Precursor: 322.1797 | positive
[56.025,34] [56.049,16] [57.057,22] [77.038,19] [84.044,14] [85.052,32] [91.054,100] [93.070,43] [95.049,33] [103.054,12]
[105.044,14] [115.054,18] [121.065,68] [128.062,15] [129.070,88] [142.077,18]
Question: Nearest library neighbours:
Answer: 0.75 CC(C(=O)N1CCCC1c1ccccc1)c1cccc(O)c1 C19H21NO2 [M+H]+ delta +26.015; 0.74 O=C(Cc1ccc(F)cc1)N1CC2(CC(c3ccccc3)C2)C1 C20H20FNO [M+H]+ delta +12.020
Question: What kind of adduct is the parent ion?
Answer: [M+H]+
Question: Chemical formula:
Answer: C21H23NO2
Question: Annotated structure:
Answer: CC(Oc1ccccc1)C(=O)N1CC2(CC(c3ccccc3)C2)C1
Question: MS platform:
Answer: Orbitrap ID-X
Question: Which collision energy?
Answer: NCE 60%
